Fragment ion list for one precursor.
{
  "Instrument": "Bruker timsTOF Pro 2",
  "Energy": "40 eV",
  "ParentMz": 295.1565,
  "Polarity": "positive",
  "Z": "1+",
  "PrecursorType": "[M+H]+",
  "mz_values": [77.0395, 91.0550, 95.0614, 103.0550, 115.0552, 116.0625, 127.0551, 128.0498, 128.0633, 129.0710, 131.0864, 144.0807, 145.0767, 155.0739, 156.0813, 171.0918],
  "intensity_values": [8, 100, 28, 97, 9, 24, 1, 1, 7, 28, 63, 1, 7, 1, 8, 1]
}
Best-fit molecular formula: C17H18N4O
What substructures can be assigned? benzene ring; pyrazole
SMILES: Cc1ccn(Cc2nc(C3(c4ccccc4)CCC3)no2)n1
